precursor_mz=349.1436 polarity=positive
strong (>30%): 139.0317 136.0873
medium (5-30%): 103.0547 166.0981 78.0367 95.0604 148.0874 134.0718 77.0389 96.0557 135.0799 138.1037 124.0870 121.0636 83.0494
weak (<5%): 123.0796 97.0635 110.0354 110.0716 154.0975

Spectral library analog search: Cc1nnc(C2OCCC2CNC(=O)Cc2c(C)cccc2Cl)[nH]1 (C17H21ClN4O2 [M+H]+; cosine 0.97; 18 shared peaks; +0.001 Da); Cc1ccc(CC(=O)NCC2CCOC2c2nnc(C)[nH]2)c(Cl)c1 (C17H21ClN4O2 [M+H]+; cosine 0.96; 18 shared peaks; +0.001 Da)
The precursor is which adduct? [M+H]+
Which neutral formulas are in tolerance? C11H25FN2O7S (-0.9 ppm), C12H18F2N6O4 (+1.6 ppm), C17H21ClN4O2 (+2.9 ppm), C14H21FN2O7 (+8.7 ppm); 82 CHNOPSFCl formulas within 10 ppm
MolecularFormula: C17H21ClN4O2
Formula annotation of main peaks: 139.0317 C8H8Cl+; 136.0873 C7H10N3+; 103.0547 C8H7+
Please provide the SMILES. Cc1nnc(C2OCCC2CNC(=O)Cc2cccc(C)c2Cl)[nH]1
Which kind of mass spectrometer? Bruker timsTOF Pro 2
Energy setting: 60 eV
CCS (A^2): 180.9
